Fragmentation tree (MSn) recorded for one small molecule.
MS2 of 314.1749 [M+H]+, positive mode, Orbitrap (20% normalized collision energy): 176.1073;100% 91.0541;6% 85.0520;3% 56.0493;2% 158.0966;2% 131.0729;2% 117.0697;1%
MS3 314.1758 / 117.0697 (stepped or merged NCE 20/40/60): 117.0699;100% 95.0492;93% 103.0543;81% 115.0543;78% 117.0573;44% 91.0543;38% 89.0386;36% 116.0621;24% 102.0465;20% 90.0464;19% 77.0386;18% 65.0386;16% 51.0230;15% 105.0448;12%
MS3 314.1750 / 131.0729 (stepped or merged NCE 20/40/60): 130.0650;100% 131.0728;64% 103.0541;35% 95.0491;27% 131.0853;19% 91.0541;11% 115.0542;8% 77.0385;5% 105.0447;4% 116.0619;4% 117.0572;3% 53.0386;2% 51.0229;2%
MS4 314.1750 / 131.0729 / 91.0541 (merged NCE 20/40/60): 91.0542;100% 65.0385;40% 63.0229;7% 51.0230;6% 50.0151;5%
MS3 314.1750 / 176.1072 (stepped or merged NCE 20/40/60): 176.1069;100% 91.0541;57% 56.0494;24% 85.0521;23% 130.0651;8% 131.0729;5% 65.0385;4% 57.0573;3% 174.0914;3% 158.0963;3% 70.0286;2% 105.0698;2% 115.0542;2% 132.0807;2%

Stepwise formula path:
C19H24NO3+, minus C10H15NO3 gives C9H9+
C19H24NO3+, minus C10H15O3 gives C9H9N+, minus C2H2N gives C7H7+
C19H24NO3+, minus C8H10O2 gives C11H14NO+
Which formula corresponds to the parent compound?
C19H23NO3
Propose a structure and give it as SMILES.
CCOc1ccccc1OC(c1ccccc1)C1CNCCO1
What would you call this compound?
Reboxetine
